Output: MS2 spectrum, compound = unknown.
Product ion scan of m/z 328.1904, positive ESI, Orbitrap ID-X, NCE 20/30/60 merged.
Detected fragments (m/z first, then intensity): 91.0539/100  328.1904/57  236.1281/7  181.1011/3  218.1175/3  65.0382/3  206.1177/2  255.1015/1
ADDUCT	[M+H]+
FORMULA	C20H25NO3
SMILES	OCC1CN(Cc2ccccc2)CC(COCc2ccccc2)O1
